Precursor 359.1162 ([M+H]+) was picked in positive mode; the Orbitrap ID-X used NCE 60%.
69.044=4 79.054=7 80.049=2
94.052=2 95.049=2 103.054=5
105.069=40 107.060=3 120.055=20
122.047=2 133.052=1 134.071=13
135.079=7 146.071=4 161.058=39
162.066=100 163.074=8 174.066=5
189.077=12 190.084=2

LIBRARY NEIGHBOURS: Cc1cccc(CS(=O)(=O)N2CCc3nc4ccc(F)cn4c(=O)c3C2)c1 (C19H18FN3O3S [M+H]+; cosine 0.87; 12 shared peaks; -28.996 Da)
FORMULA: C17H18N4O3S
PRECURSOR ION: C17H19N4O3S+
FRAGMENTS: 162.066 C8H8N3O+; 161.058 C8H7N3O+; 105.069 C8H9+
RDBE: 11
GROUPS: sulfonamide, benzene ring, pyrazole, pyrimidine
SMILES: O=S(=O)(c1ccccc1CC)N1CCc2nc3cc[nH]n3c(=O)c2C1
NAME: 7-[(2-ethylphenyl)sulfonyl]-5,6,7,8-tetrahydropyrazolo[1,5-a]pyrido[4,3-d]pyrimidin-9(1H)-one
